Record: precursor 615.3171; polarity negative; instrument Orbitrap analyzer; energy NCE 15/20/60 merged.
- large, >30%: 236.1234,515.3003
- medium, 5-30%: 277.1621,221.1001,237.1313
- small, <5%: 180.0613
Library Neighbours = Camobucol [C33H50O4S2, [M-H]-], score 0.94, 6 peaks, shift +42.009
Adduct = [M-H]-
Formula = C35H52O5S2
Fragments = 277.1621 C17H25OS-, 237.1313 C14H21OS-, 236.1234 C14H20OS-, 221.1001 C13H17OS-
Class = Phenol esters
Groups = carboxylic acid; ester; phenol; thioether; benzene ring
Smiles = CC(C)(Sc1cc(C(C)(C)C)c(O)c(C(C)(C)C)c1)Sc1cc(C(C)(C)C)c(OC(=O)CCC(=O)O)c(C(C)(C)C)c1
Name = Succinobucol
